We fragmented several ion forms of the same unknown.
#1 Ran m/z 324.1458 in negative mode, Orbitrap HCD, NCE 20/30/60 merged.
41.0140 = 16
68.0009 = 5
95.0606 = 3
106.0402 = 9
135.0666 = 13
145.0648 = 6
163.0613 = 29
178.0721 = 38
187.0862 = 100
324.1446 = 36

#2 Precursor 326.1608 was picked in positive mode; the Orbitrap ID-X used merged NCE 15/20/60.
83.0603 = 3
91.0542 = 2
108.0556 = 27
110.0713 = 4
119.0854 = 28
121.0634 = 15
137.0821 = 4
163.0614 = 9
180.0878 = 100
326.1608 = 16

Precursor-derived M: 325.1531 from 324.1458 as [M-H]-; 325.1535 from 326.1608 as [M+H]+.
Question: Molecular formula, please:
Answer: C17H19N5O2
Question: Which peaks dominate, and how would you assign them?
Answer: from the [M+H]+ precursor, 180.0878 C7H10N5O+, 163.0614 C7H7N4O+, 137.0821 C6H9N4+, 119.0854 C9H11+
Question: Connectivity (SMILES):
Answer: c1(C)cc(-c2nnc(NC(=O)Cc3ccc(C)c(C)c3)o2)n(C)n1
